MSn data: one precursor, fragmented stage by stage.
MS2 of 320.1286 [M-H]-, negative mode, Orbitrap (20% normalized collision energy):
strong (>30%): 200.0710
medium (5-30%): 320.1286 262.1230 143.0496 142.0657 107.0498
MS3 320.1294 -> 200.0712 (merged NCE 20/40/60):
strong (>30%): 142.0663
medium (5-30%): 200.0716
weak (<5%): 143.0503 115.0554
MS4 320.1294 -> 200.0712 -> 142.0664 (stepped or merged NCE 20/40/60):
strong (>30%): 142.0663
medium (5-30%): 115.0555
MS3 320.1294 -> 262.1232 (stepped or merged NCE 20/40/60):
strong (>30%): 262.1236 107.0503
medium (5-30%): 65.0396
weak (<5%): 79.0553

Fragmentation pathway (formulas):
C20H18NO3- -(C8H8O)-> C12H10NO2- -(C2H2O2)-> C10H8N-
C20H18NO3- -(C2H2O2)-> C18H16NO-
Formula: C20H19NO3
Name: N-[2-(3-hydroxyphenyl)ethyl]-2-(naphthalen-2-yloxy)acetamide
Smiles: O=C(COc1ccc2ccccc2c1)NCCc1cccc(O)c1
